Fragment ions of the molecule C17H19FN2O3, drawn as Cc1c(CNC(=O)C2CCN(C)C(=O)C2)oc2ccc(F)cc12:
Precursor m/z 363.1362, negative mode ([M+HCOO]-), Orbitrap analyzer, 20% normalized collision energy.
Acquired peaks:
Intense | 44.9977	317.1302
Moderate | 155.0821
